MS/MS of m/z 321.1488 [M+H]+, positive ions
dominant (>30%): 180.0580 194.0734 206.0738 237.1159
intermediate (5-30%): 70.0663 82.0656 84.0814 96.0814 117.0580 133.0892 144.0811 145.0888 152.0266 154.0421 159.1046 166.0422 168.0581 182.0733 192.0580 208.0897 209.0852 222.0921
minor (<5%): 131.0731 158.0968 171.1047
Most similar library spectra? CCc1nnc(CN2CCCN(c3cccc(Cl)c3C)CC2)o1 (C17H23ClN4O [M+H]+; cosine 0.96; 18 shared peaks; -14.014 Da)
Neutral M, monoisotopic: 320.1404
Top-ranked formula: C16H21ClN4O
Formula, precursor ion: C16H22ClN4O+
Note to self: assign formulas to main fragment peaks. 237.1159 C13H18ClN2+, 206.0738 C12H13ClN+, 194.0734 C11H13ClN+, 192.0580 C11H11ClN+, 180.0580 C10H11ClN+, 154.0421 C8H9ClN+, 152.0266 C8H7ClN+, 84.0814 C5H10N+
Translate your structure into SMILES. Cc1nnc(CN2CCCN(c3cccc(Cl)c3C)CC2)o1
MS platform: Bruker timsTOF Pro 2
Which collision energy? 40 eV
CCS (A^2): 172.1
